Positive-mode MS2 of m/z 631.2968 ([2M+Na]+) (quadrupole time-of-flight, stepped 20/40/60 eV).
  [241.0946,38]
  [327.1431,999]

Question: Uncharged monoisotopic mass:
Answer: 304.1535
Question: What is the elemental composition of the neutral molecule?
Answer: C15H20N4O3
Question: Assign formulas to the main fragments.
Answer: 327.1431 C15H20N4NaO3+
